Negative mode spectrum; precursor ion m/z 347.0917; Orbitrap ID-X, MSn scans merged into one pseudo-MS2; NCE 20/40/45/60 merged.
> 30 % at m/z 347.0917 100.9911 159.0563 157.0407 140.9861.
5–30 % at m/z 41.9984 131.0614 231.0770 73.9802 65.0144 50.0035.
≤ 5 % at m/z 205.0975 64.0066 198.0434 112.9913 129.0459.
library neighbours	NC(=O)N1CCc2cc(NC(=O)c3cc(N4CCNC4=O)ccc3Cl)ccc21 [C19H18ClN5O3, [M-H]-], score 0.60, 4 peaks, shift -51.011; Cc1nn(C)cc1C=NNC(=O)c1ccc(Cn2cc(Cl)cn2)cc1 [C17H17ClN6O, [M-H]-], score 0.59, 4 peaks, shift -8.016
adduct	[M-H]-
neutral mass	348.0989
formula	C16H17ClN4O3
precursor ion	C16H16ClN4O3-
diagnostic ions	41.9984 = cyanate
smiles	C(=O)(Cn1cc(Cl)cn1)Nc1ccc2c(c1)CCN2C(=O)COC
